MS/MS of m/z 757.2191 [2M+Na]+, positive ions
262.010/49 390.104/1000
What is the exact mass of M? 367.1144
Based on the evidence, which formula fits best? C17H16F3N3O3
Precursor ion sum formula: C34H32F6N6NaO6+
Unsaturation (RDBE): 10
MS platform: Bruker timsTOF Pro 2
Energy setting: 60 eV
Collision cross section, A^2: 250.6
